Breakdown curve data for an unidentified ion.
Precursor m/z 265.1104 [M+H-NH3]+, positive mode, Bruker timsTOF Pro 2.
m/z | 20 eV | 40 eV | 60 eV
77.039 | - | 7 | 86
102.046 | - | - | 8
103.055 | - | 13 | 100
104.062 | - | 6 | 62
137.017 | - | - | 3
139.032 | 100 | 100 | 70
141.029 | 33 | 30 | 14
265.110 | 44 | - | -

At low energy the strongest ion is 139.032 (C8H8Cl+), but at high energy 103.055 (C8H7+) outgrows it.
Fragments: 139.032 C8H8Cl+, 104.062 C8H8+, 103.055 C8H7+, 77.039 C6H5+
Formula: C14H20ClN3O
Smiles: Cc1cc(CNC2CCN(C(N)=O)CC2)ccc1Cl
